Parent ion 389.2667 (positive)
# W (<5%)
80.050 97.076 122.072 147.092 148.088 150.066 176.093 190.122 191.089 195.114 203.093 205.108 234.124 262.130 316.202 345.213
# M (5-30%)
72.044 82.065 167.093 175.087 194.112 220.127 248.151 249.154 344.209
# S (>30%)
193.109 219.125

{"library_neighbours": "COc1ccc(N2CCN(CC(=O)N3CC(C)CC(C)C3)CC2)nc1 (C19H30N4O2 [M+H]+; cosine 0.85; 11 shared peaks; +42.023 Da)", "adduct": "[M+H]+", "neutral_mass": "388.2587", "candidate_formulas": "C20H32N6O2 (+1.9 ppm), C15H32F4N6O (+5.3 ppm), C18H31F3N6 (+8.2 ppm); 31 CHNOPSFCl formulas within 10 ppm", "formula": "C20H32N6O2", "fragments": "248.151 C12H18N5O+, 219.125 C11H15N4O+, 193.109 C9H13N4O+", "groups": "amide, tertiary amine, piperazine", "smiles": "CN(C)C(=O)c1ccc(N2CCN(CC(=O)N(C)C3CCCCC3)CC2)nn1", "name": "6-(4-{[cyclohexyl(methyl)carbamoyl]methyl}piperazin-1-yl)-N,N-dimethylpyridazine-3-carboxamide", "instrument": "Bruker timsTOF Pro 2", "collision_energy": "40 eV", "ccs": "209.1"}
